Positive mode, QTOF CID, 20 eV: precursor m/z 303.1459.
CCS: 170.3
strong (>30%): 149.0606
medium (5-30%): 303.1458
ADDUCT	[M+H]+
CANDIDATE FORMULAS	C7H20ClFN8O2 (+1.5 ppm), C15H18N4O3 (+2.4 ppm), C10H24FN2O5P (-6.8 ppm), C11H24ClFN2O4 (-7.4 ppm), C9H23ClN4O5 (+9.7 ppm); 32 CHNOPSFCl formulas within 10 ppm
FORMULA	C15H18N4O3
GROUPS	amide; methoxy; benzene ring
SMILES	COc1cc(C)ccc1C(=O)NC1CCOC1c1ncn[nH]1
NAME	2-methoxy-4-methyl-N-[(2R,3S)-2-(1H-1,2,4-triazol-5-yl)oxolan-3-yl]benzamide
